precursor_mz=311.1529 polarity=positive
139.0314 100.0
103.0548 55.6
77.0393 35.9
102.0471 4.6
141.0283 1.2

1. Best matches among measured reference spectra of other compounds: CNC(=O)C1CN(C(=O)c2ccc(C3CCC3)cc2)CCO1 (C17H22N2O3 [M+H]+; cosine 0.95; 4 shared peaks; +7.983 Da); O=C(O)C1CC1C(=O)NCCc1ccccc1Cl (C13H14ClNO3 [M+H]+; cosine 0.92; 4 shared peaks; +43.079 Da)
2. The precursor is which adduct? [M+H]+
3. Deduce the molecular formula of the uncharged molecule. C16H23ClN2O2
4. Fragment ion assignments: 139.0314 C8H8Cl+, 103.0548 C8H7+, 77.0393 C6H5+
5. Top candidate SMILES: Cc1ccc(CNC(CC(N)=O)C2CCOCC2)cc1Cl
6. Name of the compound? 3-{[(3-chloro-4-methylphenyl)methyl]amino}-3-(oxan-4-yl)propanamide
7. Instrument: Bruker timsTOF Pro 2
8. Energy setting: 60 eV
9. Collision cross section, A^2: 175.3
